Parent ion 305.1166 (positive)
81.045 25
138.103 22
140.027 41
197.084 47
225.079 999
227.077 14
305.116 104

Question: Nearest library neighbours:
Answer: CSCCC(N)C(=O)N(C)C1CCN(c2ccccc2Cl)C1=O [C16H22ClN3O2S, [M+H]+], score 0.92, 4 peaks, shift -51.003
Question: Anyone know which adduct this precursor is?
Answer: [M+H]+
Question: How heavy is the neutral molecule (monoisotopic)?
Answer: 304.1091
Question: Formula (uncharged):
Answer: C15H17ClN4O
Question: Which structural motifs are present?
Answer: lactam; tertiary amine; benzene ring; imidazole; aryl chloride
Question: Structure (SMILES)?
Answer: CN(Cc1c[nH]cn1)C1CCN(c2ccccc2Cl)C1=O
Question: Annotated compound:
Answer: 1-(2-chlorophenyl)-3-{[(1H-imidazol-4-yl)methyl](methyl)amino}pyrrolidin-2-one
Question: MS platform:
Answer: Bruker timsTOF Pro 2
Question: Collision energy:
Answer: 20 eV
Question: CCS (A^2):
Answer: 169.9
